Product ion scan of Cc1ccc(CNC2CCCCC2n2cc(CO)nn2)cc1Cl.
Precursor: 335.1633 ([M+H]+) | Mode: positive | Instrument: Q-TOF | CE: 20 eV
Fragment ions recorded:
- (139.031 100) <C8H8Cl+>
- (151.123 59)
- (335.164 46) <C17H24ClN4O+>
- (98.097 37) <C6H12N+>
- (289.147 32)
- (307.157 28)
- (168.126 27)
- (167.118 23)
- (263.132 20)
- (234.105 17) <C14H17ClN+>
- (236.121 15) <C14H19ClN+>
- (251.131 11)
